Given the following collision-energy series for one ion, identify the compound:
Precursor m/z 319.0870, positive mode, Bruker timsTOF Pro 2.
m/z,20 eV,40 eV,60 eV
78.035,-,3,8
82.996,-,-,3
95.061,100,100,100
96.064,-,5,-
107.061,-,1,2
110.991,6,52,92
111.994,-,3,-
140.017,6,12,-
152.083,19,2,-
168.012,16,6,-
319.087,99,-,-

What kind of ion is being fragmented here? [M+H]+. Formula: C14H14N4O3S. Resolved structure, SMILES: O=C(CNC(=O)c1cccs1)NCC(=O)Nc1ccncc1. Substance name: N-{[(pyridin-4-yl)carbamoyl]methyl}-2-[(thiophen-2-yl)formamido]acetamide.
